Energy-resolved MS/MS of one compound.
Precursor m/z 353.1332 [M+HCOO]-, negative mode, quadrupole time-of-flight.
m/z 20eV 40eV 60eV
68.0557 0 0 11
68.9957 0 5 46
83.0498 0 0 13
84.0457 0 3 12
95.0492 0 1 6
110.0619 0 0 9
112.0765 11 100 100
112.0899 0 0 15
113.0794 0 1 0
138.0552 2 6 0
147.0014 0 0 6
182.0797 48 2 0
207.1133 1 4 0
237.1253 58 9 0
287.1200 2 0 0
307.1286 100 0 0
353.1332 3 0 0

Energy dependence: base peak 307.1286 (C13H18F3N2O3-) at low CE -> 112.0765 (C6H10NO-) at high CE.
{"fragments": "307.1286 C13H18F3N2O3-; 182.0797 C7H11F3NO-; 112.0765 C6H10NO-; 84.0457 C4H6NO-; 83.0498 C5H7O-; 68.9957 CF3-", "formula": "C13H19F3N2O3", "smiles": "O=C(NC1C2COCC21)N1CCCC(O)(C(F)(F)F)CC1", "name": "4-hydroxy-N-[(1R,5S,6R)-3-oxabicyclo[3.1.0]hexan-6-yl]-4-(trifluoromethyl)azepane-1-carboxamide"}
